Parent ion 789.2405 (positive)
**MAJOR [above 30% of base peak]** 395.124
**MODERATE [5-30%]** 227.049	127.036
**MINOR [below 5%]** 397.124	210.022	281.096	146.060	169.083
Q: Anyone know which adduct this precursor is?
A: [2M+H]+
Q: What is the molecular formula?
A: C19H20F2N2O3S
Q: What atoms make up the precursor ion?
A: C38H41F4N4O6S2+
Q: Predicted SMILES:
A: CC(C)C(NS(=O)(=O)c1ccc2c(c1)C(=O)NCC2)c1ccc(F)cc1F
Q: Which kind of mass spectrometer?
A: Bruker timsTOF Pro 2
Q: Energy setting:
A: 20/40/60 eV combined
Q: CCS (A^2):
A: 257.1
